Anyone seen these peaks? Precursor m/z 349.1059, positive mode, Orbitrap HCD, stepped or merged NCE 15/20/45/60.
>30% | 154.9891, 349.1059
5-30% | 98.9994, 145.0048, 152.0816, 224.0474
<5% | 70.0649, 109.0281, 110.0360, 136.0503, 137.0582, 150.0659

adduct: [M+H]+
neutral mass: 348.0989
candidate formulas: C16H17ClN4O3 (-0.8 ppm), C12H26FO4PS2 (-2.3 ppm), C15H9FN10 (-2.7 ppm), C25H16S (+3.9 ppm); 54 CHNOPSFCl formulas within 5 ppm
formula: C16H17ClN4O3
fragments: 224.0474 C11H11ClNO2+, 154.9891 C7H4ClO2+, 152.0816 C7H10N3O+, 150.0659 C7H8N3O+, 136.0503 C6H6N3O+, 98.9994 C5H4Cl+
rdbe: 10
smiles: COc1cc(N2CCN(C(=O)c3cc(O)ccc3Cl)CC2)ncn1
